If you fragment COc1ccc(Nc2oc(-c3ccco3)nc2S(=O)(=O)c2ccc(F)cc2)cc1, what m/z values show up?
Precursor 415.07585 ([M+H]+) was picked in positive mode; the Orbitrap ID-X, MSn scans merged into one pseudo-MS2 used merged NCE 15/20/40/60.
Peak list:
m/z=256.08381 | i=100 | assignment=C14H12N2O3+; m/z=106.02861 | i=99 | assignment=C6H4NO+; m/z=95.01263 | i=80; m/z=255.07595 | i=45 | assignment=C14H11N2O3+; m/z=123.06769 | i=34 | assignment=C7H9NO+; m/z=134.02353 | i=31 | assignment=C7H4NO2+; m/z=51.02288 | i=27 | assignment=C4H3+; m/z=122.05988 | i=23 | assignment=C7H8NO+
